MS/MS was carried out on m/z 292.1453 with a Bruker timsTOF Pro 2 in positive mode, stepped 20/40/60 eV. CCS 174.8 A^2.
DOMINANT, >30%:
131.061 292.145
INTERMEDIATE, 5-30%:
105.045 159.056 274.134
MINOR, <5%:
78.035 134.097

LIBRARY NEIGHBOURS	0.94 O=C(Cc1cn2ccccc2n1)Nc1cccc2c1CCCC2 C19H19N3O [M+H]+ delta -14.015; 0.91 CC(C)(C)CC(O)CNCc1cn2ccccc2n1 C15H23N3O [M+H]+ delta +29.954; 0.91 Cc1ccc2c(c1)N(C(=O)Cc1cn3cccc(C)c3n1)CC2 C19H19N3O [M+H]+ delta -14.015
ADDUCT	[M+H]+
NEUTRAL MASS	291.1372
FORMULA	C18H17N3O
PRECURSOR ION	C18H18N3O+
FRAGMENTS	274.134 C18H16N3+; 159.056 C9H7N2O+; 131.061 C8H7N2+
NEUTRAL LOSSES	H2O (water) to 274.134
SMILES	O=C(Cc1cn2ccccc2n1)Nc1ccc2c(c1)CCC2
